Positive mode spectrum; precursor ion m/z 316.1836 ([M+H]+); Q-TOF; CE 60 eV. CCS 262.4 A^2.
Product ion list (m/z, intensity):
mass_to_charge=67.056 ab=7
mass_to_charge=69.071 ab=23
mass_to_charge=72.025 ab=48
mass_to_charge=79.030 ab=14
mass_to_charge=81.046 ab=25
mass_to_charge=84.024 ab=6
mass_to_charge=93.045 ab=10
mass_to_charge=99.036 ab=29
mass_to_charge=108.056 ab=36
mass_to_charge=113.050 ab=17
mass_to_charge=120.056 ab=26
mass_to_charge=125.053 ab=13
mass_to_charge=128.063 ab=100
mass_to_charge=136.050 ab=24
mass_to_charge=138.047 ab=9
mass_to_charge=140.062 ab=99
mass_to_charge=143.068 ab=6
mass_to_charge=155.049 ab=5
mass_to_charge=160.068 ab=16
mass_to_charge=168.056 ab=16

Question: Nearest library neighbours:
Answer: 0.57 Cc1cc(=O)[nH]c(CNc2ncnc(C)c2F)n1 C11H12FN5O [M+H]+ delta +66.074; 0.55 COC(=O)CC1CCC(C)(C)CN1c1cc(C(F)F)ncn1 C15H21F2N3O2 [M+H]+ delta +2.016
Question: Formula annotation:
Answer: C15H23F2N3O2
Question: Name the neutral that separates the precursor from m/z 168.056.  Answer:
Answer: C8H17FO
Question: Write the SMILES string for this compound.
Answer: CCC1CCCCC1OCC(=O)Nc1c(C(F)F)n[nH]c1C
